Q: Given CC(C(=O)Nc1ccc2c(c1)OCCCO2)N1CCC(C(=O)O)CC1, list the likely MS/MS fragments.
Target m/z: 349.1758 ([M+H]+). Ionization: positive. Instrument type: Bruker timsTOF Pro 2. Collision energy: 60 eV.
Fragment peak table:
peaks = {
    156.1031: 100,
    110.0974: 18,
    138.0924: 11,
    99.0447: 4,
    112.0762: 3,
    84.0813: 3,
    82.0654: 2,
    120.0812: 2
}
